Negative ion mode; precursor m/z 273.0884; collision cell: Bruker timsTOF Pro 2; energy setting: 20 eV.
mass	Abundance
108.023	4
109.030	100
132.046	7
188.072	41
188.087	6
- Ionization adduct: [M-H]-
- What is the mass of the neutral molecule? 274.0954
- Which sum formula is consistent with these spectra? C14H14N2O4
- Tentative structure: Cc1cc(C(=O)NCC2COc3ccccc3O2)on1
- Title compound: N-[(2,3-dihydro-1,4-benzodioxin-2-yl)methyl]-3-methyl-1,2-oxazole-5-carboxamide
